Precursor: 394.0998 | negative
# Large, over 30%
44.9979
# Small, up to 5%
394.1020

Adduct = [M+HCOO]-
Formula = C17H20ClN3OS
Rdbe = 9
Smiles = O=C(NCc1ccc(Cl)cc1)NC1CCN(Cc2ccsc2)C1
Instrument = Orbitrap ID-X
Collision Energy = NCE 15%
